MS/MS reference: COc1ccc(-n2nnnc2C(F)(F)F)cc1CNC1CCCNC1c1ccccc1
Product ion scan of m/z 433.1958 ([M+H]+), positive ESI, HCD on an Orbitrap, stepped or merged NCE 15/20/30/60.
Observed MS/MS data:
MAJOR: 160.112 / 229.059 | MODERATE: 179.042 / 132.081 / 199.048 / 91.054 / 177.139 / 433.196 / 201.064 / 82.065 / 197.053 / 84.081 / 115.054 | MINOR: 181.058 / 130.065 / 117.070
